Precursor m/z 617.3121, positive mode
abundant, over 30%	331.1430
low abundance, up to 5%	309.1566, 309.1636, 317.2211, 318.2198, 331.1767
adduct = [2M+H]+
neutral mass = 308.1536
formula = C16H21FN2O3
precursor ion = C32H43F2N4O6+
instrument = Bruker timsTOF Pro 2
collision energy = 20 eV
ccs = 244.1
